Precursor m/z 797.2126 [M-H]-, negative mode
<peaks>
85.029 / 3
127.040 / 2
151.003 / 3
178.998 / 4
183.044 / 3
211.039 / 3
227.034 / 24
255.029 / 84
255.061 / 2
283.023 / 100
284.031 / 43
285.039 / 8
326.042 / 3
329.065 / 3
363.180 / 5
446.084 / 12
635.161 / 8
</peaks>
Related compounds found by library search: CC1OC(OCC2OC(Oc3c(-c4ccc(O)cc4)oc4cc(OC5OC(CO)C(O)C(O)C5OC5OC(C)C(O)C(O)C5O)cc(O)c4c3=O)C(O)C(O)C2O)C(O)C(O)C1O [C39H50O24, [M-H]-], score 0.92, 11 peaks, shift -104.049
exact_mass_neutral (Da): 798.2219
Give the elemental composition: C35H42O21
Any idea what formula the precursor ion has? C35H41O21-
MS2 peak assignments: 446.084 C21H18O11-, 285.039 C15H9O6-, 284.031 C15H8O6-, 283.023 C15H7O6-, 255.029 C14H7O5-
What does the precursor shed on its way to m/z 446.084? C14H23O10
Which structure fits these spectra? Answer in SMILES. CC(=O)OCC1OC(Oc2c(-c3ccc(O)cc3)oc3cc(OC4OC(CO)C(O)C(O)C4O)cc(O)c3c2=O)C(OC2OC(C)C(O)C(O)C2O)C(O)C1O
Which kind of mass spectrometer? Orbitrap ID-X
CE: NCE 20/30/60 merged
